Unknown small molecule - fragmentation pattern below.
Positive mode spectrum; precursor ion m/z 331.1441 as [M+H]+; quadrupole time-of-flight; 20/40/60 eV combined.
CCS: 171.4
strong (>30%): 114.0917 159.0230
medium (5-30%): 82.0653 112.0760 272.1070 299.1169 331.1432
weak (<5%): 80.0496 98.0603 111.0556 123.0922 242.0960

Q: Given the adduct [M+H]+, what is the neutral mass? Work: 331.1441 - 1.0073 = 330.1368 Da.
Accurate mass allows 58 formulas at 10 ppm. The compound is C13H22N4O4S (+2.0 ppm, 5 rings plus double bonds).
Sub-formulas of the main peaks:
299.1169 C12H19N4O3S+, loss of methanol (CH4O)
272.1070 C11H18N3O3S+, loss of C2H5NO
242.0960 C10H16N3O2S+, loss of C3H7NO2
123.0922 C7H11N2+, loss of C6H12N2O4S
114.0917 C6H12NO+, loss of C7H11N3O3S
112.0760 C6H10NO+, loss of C7H13N3O3S
98.0603 C5H8NO+, loss of C8H15N3O3S
82.0653 C5H8N+, loss of C8H15N3O4S
80.0496 C5H6N+, loss of C8H17N3O4S
Annotation: CCn1cc(S(=O)(=O)N2CCCC2(COC)C(=O)NC)cn1, C13H22N4O4S
